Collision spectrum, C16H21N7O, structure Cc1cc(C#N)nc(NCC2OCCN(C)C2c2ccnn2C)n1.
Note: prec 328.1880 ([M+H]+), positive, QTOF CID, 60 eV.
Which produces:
strong (>30%): 125.0714 147.0669
medium (5-30%): 91.0295 95.0608 96.0684 97.0759 105.0451 107.0608 109.0762 112.0761 118.0402 120.0565
CCS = 177.2
